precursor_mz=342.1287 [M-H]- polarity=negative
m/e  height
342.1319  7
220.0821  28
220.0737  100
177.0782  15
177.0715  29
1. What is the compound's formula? C15H22FN3O3S
2. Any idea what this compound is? 1-[2-(4-fluorophenyl)ethyl]-3-(1-methanesulfonylpiperidin-3-yl)urea
3. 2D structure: CS(=O)(=O)N1CCCC(NC(=O)NCCc2ccc(F)cc2)C1
4. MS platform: Bruker timsTOF Pro 2
5. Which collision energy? 20 eV
6. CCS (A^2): 180.2
